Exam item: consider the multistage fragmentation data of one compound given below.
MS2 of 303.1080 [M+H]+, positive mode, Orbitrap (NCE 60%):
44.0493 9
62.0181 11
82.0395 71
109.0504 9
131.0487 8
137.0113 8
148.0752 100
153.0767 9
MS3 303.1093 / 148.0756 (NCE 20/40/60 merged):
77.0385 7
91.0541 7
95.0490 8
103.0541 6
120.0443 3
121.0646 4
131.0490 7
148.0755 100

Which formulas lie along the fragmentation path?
C14H15N4O4+, minus C5H5N3O3 gives C9H10NO+
{"formula": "C14H14N4O4", "smiles": "O=C(O)C1c2ccccc2OCCN1C(=O)Cn1nccn1", "name": "4-[2-(2H-1,2,3-triazol-2-yl)acetyl]-2,3,4,5-tetrahydro-1,4-benzoxazepine-5-carboxylic acid"}
